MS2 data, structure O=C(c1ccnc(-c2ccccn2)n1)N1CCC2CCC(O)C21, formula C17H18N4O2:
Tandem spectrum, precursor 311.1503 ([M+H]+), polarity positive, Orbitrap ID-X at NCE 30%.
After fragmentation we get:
93.0697 (I=100)
201.0770 (I=95)
265.1447 (I=71)
293.1397 (I=69)
311.1502 (I=53)
213.0772 (I=24)
91.0541 (I=10)
156.0554 (I=5)
198.0216 (I=5)
158.0713 (I=3)
126.0912 (I=2)
